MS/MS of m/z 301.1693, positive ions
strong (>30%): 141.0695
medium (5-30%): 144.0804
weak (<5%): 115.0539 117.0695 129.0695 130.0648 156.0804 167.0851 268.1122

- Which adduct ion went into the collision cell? [M+H]+
- Determine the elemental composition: C21H20N2
- Peak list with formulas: 144.0804 C10H10N+; 141.0695 C11H9+; 115.0539 C9H7+
- Classification: Benzenoids / Naphthalenes
- What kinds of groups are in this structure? secondary amine, benzene ring, indole
- Inferred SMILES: c1ccc2c(CNCCc3c[nH]c4ccccc34)cccc2c1
- Which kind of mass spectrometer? Orbitrap ID-X
- Energy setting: NCE 60
